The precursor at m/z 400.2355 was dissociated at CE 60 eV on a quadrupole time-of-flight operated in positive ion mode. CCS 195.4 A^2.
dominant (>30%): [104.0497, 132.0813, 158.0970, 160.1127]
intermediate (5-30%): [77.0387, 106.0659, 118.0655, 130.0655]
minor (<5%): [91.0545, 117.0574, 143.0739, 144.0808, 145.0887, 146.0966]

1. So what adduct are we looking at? [M+H]+
2. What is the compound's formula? C21H29N5O3
3. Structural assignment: CCOC(=O)c1cnn(C)c1NC(=O)CN(C)C1CCCN(c2ccccc2)C1
